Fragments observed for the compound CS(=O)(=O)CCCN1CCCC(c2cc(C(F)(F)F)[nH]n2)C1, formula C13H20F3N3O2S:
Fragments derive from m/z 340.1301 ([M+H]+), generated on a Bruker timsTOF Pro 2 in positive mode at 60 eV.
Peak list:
s, above 30% of base peak	121.0321 [C4H9O2S+]; 149.0327 [C5H4F3N2+]; 169.0576 [C8H7F2N2+]; 183.0733 [C9H9F2N2+]; 189.0642 [C8H8F3N2+]; 218.0906 [C9H11F3N3+]; 232.1062 [C10H13F3N3+]
m, 5-30%	78.9851 [CH3O2S+]; 163.0483 [C6H6F3N2+]; 181.0570 [C9H7F2N2+]; 190.0618; 203.0799 [C9H10F3N2+]
CCS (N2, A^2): 174.8
